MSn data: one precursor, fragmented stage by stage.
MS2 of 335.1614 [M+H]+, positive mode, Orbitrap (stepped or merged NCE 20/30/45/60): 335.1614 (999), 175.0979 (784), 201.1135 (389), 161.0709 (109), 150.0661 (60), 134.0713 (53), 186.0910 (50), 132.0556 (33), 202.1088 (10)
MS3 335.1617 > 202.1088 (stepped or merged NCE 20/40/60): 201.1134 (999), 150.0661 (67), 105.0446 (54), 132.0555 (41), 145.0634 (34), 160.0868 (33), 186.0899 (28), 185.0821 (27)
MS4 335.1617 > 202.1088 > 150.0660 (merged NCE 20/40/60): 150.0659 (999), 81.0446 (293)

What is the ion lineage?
C18H19N6O+ -(C8H7NO)-> C10H12N5+
Formula: C18H18N6O
Smiles: Cc1cc2c(N3CCN(c4nc5ccccc5o4)CC3)nccn2n1
